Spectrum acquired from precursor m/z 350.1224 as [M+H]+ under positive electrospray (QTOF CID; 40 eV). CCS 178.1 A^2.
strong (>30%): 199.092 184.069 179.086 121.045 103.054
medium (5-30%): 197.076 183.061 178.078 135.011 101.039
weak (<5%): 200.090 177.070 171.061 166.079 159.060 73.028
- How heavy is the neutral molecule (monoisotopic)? 349.1148
- Proposed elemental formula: C18H20FNO3S
- Give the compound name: N-[1-(2-fluorophenyl)-2-phenylethyl]-3-methanesulfonylpropanamide
- Structural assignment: CS(=O)(=O)CCC(=O)NC(Cc1ccccc1)c1ccccc1F
